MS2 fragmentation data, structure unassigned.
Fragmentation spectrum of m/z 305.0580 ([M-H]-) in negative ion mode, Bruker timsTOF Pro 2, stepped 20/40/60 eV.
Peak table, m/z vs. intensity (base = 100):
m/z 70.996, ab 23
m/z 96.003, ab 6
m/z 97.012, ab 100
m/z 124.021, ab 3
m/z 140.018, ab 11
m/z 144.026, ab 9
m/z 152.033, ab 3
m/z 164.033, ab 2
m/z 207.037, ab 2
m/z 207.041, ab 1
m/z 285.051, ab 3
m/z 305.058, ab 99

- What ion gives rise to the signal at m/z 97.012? C5H5S-
- What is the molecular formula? C12H13F3N2O2S
- Degree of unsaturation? 6
- Molecular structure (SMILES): O=C(NC1CC(=O)N(CC(F)(F)F)C1)c1sccc1C
- Identify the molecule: 3-methyl-N-[5-oxo-1-(2,2,2-trifluoroethyl)pyrrolidin-3-yl]thiophene-2-carboxamide
